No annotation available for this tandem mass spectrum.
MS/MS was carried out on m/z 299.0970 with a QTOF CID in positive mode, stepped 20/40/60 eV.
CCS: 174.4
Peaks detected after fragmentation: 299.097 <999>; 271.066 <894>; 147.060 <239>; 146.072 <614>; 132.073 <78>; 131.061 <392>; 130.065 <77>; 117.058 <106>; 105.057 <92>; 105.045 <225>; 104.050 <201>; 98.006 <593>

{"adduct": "[M+H]+", "formula": "C15H14N4OS", "smiles": "c1cc(C2(c3noc(Cc4cscn4)n3)CCC2)ccn1"}
